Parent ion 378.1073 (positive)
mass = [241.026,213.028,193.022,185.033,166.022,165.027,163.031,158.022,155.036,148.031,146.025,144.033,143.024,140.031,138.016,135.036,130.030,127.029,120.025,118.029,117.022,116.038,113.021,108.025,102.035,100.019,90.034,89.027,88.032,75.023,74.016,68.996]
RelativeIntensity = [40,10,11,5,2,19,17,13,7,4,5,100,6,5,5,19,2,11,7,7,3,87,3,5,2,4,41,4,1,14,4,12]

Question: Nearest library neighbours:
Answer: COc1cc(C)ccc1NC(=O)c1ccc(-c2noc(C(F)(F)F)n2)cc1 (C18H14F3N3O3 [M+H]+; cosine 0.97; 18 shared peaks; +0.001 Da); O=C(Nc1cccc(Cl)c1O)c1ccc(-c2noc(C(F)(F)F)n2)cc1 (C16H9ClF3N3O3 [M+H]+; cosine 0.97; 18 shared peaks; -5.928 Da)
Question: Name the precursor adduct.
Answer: [M+H]+
Question: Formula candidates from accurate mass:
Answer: C12H20Cl2F3N5O (+0.9 ppm), C18H14F3N3O3 (+3.4 ppm), C17H16FN3O6 (-6.1 ppm), C14H21FN3O4PS (+6.8 ppm); 130 CHNOPSFCl formulas within 10 ppm
Question: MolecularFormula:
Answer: C18H14F3N3O3
Question: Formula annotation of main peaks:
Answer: 213.028 C9H4F3N2O+, 127.029 C8H3N2+, 118.029 C7H4NO+, 75.023 C6H3+, 68.996 CF3+
Question: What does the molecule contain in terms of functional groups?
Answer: amide; methoxy; benzene ring; trifluoromethyl
Question: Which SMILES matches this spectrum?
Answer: COc1ccc(C)cc1NC(=O)c1ccc(-c2noc(C(F)(F)F)n2)cc1
Question: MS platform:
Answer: Bruker timsTOF Pro 2
Question: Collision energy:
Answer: 60 eV
Question: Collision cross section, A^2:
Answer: 187.9
